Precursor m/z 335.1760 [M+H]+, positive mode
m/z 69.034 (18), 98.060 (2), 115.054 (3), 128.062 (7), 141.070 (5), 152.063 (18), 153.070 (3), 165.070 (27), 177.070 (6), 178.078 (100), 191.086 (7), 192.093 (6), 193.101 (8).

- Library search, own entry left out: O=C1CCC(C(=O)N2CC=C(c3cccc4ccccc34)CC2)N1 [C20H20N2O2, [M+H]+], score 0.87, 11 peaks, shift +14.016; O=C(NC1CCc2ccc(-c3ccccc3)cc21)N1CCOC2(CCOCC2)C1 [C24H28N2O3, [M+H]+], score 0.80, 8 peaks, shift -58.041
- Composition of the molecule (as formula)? C21H22N2O2
- Proposed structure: O=C(NCC(=O)N1CC=C(c2cccc3ccccc23)CC1)C1CC1
- Instrument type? Bruker timsTOF Pro 2
- CE: 60 eV
- CCS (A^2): 189.7
